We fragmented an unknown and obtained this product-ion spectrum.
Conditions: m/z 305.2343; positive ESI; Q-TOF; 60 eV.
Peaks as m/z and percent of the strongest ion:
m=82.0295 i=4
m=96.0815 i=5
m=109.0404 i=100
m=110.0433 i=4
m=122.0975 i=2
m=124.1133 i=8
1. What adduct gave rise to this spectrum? [M+H]+
2. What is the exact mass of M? 304.2263
3. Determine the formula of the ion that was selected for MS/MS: C17H29N4O+
4. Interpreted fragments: 124.1133 C8H14N+; 109.0404 C5H5N2O+; 96.0815 C6H10N+
5. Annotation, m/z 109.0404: C5H5N2O+
6. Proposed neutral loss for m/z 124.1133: C9H15N3O
7. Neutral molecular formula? C17H28N4O
8. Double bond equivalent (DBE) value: 6
9. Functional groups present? amide, tertiary amine, piperidine, pyrrolidine, pyrazole
10. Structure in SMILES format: Cc1c(C(=O)NC2CCN3CCCCC23)cnn1C(C)(C)C
